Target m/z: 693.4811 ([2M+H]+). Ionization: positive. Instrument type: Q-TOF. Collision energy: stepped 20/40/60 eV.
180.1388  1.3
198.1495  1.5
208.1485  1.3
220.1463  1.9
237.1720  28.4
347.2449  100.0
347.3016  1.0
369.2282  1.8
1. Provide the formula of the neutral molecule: C19H30N4O2
2. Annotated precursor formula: C38H61N8O4+
3. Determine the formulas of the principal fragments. 347.2449 C19H31N4O2+, 237.1720 C12H21N4O+
4. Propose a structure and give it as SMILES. CC(C)Cc1cc(C(=O)NC2CCN(C(=O)C3CCCCC3)C2)[nH]n1
